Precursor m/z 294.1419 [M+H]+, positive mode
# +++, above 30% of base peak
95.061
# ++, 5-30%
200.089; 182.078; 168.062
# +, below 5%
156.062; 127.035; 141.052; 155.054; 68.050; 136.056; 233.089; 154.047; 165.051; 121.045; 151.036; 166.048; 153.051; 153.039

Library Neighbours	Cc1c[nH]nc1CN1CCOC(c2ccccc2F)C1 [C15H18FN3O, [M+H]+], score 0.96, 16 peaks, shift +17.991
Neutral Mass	293.1340
Formula	C15H17F2N3O
Fragments	200.089 C10H12F2NO+; 182.078 C10H10F2N+; 168.062 C9H8F2N+; 156.062 C8H8F2N+; 155.054 C8H7F2N+; 141.052 C8H7F2+; 127.035 C7H5F2+; 95.061 C5H7N2+
Smiles	Cc1c[nH]nc1CN1CCOC(c2ccc(F)cc2F)C1
Instrument	Bruker timsTOF Pro 2
Collision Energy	40 eV
Ccs	166.6
